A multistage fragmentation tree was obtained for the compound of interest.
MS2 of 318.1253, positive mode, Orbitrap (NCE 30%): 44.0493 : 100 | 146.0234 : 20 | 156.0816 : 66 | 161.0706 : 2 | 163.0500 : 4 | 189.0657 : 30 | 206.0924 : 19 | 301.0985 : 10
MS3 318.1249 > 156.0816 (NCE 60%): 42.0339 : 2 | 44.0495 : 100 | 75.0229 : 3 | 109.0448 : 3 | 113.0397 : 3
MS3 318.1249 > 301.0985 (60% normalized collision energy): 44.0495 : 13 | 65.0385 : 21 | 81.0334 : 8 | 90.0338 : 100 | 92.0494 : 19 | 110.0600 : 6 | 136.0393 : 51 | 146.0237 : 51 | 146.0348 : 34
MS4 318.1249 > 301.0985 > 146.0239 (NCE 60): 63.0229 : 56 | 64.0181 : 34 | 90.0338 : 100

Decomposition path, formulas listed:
C16H17FN3O3+ -(C8H6N2O2)-> C8H11FNO+
C16H17FN3O3+ -(H3N)-> C16H14FN2O3+ -(C8H10FNO)-> C8H4NO2+
1. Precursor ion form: [M+H]+
2. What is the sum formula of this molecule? C16H16FN3O3
3. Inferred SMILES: NC(=O)c1cccc(NC(=O)NCCOc2ccc(F)cc2)c1
